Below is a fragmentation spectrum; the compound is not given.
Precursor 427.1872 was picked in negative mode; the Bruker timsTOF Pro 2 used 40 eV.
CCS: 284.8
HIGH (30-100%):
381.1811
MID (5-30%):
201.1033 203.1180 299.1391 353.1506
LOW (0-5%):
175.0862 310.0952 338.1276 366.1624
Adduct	[M+HCOO]-
Neutral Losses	CH2O2 (formic acid from the adduct) to 381.1811, C3H6O2 (C3H6O2 (methyl acetate or propionic acid)) to 353.1506
Formula	C22H26N2O4
Rdbe	11
Name	N-[3-({[(8-methoxy-2,3-dihydro-1,4-benzodioxin-6-yl)methyl]amino}methyl)phenyl]cyclobutanecarboxamide
Smiles	COc1cc(CNCc2cccc(NC(=O)C3CCC3)c2)cc2c1OCCO2
